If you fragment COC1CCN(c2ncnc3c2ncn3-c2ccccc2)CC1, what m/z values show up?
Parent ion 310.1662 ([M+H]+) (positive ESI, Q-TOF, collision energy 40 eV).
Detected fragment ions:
{"productMz": [195.0675,197.0833,212.0943,224.0935,236.0951,250.1092,278.1405,310.1671],
 "height": [12,10,4,100,3,63,32,33]}
